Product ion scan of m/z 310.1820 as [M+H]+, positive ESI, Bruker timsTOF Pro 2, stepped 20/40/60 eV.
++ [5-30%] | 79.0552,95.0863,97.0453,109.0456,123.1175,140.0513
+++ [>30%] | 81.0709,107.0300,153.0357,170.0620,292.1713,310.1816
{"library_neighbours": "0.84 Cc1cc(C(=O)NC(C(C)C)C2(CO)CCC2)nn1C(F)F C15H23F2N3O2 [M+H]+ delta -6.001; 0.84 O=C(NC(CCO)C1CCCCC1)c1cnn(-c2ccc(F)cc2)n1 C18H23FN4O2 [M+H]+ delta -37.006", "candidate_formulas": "C14H25F2NO4 (-1.4 ppm), C17H24FNO3 (+2.3 ppm), C15H26F3NS (+3.0 ppm), C15H21F2N5 (-5.8 ppm), C12H22F3N5O (-9.4 ppm); 19 CHNOPSFCl formulas within 10 ppm", "formula": "C17H24FNO3", "fragments": "170.0620 C8H9FNO2+; 153.0357 C8H6FO2+; 107.0300 C7H4F+", "rdbe": "6", "groups": "amide, alcohol, benzene ring, aryl fluoride", "smiles": "O=C(NC(CCO)C1CCCCC1)c1ccc(CO)c(F)c1", "name": "N-(1-cyclohexyl-3-hydroxypropyl)-3-fluoro-4-(hydroxymethyl)benzamide"}
